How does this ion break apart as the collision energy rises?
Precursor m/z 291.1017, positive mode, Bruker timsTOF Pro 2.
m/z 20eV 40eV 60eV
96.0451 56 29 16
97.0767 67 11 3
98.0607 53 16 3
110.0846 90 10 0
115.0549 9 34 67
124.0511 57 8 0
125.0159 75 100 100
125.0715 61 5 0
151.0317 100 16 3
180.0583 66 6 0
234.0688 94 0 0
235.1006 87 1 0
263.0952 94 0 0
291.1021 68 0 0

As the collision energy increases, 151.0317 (C9H8Cl+) gives way to 125.0159 (C7H6Cl+) as the dominant ion.
Question: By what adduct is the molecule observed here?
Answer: [M+H]+
Question: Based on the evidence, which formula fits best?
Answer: C14H15ClN4O
Question: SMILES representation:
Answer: Cc1c(C(=O)N2CC(c3cccc(Cl)c3)C2)nnn1C
